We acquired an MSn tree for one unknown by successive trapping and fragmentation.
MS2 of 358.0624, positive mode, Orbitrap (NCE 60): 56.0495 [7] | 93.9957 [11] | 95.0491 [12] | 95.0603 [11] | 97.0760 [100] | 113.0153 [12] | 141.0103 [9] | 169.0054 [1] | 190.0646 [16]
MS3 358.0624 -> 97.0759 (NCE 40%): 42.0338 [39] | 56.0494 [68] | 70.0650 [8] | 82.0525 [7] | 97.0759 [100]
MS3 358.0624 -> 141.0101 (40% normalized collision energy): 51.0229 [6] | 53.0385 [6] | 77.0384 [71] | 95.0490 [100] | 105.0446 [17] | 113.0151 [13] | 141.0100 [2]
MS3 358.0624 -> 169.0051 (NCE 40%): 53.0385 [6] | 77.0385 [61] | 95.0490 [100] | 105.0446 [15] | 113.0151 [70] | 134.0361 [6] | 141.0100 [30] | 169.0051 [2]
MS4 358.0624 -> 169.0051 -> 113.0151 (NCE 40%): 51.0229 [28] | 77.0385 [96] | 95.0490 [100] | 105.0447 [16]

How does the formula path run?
C14H17ClN3O4S+ -(C9H8ClNO4S)-> C5H9N2+
C14H17ClN3O4S+ -(C7H11N3O3S)-> C7H6ClO+
C14H17ClN3O4S+ -(C6H11N3O2S)-> C8H6ClO2+ -(C2O2)-> C6H6Cl+
Q: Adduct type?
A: [M+H]+
Q: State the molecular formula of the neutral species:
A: C14H16ClN3O4S
Q: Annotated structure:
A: Cc1cnn(C)c1S(=O)(=O)N(C)C(C(=O)O)c1ccccc1Cl
